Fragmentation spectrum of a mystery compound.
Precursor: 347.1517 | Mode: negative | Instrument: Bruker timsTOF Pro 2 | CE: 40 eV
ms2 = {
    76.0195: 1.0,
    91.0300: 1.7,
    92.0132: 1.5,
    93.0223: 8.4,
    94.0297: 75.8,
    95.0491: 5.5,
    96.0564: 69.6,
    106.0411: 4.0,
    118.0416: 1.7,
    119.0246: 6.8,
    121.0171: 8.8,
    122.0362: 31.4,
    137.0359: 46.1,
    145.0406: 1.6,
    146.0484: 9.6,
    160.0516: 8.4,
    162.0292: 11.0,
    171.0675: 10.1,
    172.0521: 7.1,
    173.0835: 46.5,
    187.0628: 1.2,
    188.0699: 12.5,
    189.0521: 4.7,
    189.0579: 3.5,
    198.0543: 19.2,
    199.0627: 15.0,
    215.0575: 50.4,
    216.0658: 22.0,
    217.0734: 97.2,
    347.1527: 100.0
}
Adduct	[M-H]-
Neutral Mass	348.1586
Precursor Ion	C20H19N4O2-
Fragments	217.0734 C10H9N4O2-; 96.0564 C4H6N3-; 94.0297 C5H4NO-
Formula	C20H20N4O2
Rdbe	13
Groups	amide, phenol, benzene ring, pyridine, pyrazole
Smiles	Cc1cnn(C2CCCc3ccccc32)c1NC(=O)c1cccnc1O
